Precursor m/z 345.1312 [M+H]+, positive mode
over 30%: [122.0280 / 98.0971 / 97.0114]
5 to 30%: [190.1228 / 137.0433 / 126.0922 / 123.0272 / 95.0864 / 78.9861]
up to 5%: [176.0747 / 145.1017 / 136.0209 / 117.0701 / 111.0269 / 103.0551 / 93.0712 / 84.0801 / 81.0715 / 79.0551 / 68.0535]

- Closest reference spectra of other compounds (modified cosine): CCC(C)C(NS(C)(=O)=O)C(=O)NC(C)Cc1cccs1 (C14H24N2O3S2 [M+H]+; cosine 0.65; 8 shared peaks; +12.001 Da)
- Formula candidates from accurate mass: C15H22ClFN4S (+0.4 ppm), C20H21FO2S (-2.1 ppm), C15H24N2O3S2 (+3.2 ppm), C11H20F3N4O3P (+4.1 ppm); 76 CHNOPSFCl formulas within 10 ppm
- What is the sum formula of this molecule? C15H24N2O3S2
- Can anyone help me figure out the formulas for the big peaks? 137.0433 C8H9S+; 126.0922 C7H12NO+; 122.0280 C3H8NO2S+; 98.0971 C6H12N+; 97.0114 C5H5S+
- Annotated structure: N(C)(CC(=O)N1CCCCCC1Cc1cccs1)S(C)(=O)=O
- MS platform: Bruker timsTOF Pro 2
- Energy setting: 60 eV
- Collision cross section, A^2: 172.6
